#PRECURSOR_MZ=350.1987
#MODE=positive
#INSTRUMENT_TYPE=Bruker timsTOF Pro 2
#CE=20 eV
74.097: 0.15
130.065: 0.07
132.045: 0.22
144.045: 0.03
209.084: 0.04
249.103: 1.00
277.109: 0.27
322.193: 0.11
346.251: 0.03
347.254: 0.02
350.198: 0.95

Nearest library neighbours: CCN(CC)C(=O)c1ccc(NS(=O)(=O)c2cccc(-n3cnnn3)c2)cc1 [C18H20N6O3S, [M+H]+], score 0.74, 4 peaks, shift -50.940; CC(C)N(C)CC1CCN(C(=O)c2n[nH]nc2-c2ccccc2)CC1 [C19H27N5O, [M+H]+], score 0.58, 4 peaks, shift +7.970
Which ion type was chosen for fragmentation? [M+H]+
What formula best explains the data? C20H23N5O
Fragment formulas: 277.109 C16H13N4O+; 249.103 C16H13N2O+; 132.045 C8H6NO+; 130.065 C9H8N+; 74.097 C4H12N+
Structure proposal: CCN(CC)Cc1ccccc1NC(=O)c1cccc(-n2ccnn2)c1
